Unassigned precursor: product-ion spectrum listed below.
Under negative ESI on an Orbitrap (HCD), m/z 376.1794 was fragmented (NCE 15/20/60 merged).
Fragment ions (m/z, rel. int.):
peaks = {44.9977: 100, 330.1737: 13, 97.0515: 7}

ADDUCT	[M+HCOO]-
FORMULA	C17H22FN5O
SMILES	CC(C)(C)n1ncnc1CNC(=O)NC1CCc2cc(F)ccc21
